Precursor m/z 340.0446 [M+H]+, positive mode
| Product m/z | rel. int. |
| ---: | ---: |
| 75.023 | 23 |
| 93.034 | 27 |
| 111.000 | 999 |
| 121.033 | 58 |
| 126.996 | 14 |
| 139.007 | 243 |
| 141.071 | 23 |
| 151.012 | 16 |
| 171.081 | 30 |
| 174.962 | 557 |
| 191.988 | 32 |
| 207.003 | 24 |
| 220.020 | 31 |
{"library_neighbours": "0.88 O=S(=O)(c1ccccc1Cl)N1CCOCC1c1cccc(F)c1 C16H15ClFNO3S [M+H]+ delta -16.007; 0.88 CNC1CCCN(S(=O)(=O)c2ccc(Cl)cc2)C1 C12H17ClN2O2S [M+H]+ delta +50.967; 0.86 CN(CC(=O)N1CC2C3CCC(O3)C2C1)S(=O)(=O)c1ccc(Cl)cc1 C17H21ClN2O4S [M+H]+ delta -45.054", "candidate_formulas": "C13H5F4N5O2 (-1.8 ppm), C12H18ClNO4S2 (+2.2 ppm), C14H10FNO8 (-5.1 ppm), C9H16ClF2NO6S (+5.4 ppm); 103 CHNOPSFCl formulas within 10 ppm", "formula": "C12H18ClNO4S2", "groups": "sulfone; sulfonamide; benzene ring; aryl chloride", "smiles": "CCN(C(C)CS(C)(=O)=O)S(=O)(=O)c1ccccc1Cl", "instrument": "Bruker timsTOF Pro 2", "collision_energy": "40 eV", "ccs": "161.4"}
